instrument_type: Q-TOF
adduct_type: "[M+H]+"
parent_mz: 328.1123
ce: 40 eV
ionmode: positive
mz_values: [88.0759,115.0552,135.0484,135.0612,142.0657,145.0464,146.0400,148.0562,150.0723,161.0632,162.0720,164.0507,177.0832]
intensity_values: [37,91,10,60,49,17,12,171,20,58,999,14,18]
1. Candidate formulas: C14H18FN3O3S (-0.8 ppm), C16H19ClFNO3 (+3.9 ppm), C14H15F2N3O4 (+6.0 ppm), C13H21Cl2F2N3 (-9.3 ppm); 58 CHNOPSFCl formulas within 10 ppm
2. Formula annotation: C14H18FN3O3S
3. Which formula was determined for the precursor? C14H19FN3O3S+
4. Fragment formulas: 162.0720 C10H9FN+; 148.0562 C9H7FN+; 142.0657 C10H8N+; 88.0759 C4H10NO+
5. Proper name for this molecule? N-[2-(6-fluoro-1H-indol-3-yl)ethyl]morpholine-4-sulfonamide
6. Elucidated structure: O=S(=O)(NCCc1c[nH]c2cc(F)ccc12)N1CCOCC1
